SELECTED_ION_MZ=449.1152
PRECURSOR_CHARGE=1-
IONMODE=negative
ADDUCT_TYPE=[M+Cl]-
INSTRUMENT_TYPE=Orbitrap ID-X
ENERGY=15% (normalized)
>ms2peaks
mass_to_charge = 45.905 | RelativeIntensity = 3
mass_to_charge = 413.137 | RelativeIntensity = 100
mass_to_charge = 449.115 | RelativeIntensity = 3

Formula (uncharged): C22H18N6O3
Which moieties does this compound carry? amide, benzene ring, pyridine, furan
SMILES: Cc1noc2nc(-c3ccco3)cc(C(=O)NCc3ccccc3Cn3cncn3)c12
